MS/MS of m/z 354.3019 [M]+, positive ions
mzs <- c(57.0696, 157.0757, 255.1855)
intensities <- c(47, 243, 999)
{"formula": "C24H38N2+", "precursor_ion": "C24H38N2+", "groups": "pyridine", "smiles": "CCCCCCC[n+]1ccc(-c2cc[n+](CCCCCCC)cc2)cc1", "name": "1,1'-diheptyl-4,4'-bipyridinium", "instrument": "Orbitrap ID-X", "collision_energy": "45% (normalized)"}
